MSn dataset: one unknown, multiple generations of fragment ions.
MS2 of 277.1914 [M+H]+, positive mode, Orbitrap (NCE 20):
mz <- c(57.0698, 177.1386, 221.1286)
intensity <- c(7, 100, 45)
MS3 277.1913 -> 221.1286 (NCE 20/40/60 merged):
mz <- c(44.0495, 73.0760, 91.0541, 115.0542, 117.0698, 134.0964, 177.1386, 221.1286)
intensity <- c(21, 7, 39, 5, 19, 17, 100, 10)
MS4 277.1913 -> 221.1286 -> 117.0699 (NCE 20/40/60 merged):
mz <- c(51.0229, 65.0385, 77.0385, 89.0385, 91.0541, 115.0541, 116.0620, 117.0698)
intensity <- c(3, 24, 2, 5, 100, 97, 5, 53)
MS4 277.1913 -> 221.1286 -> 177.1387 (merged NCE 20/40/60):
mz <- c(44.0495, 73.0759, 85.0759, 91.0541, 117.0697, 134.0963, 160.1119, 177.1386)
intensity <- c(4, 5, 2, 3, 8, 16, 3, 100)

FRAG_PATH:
C16H25N2O2+ -(C4H8)-> C12H17N2O2+ -(C3H8N2O2)-> C9H9+
C16H25N2O2+ -(C4H8)-> C12H17N2O2+ -(CO2)-> C11H17N2+
- Which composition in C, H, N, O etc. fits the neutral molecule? C16H24N2O2
- Suggested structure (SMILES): C(=O)(OC(C)(C)C)N1CCNC(Cc2ccccc2)C1
- Name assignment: 1-BOC-3-BENZYLPIPERAZINE
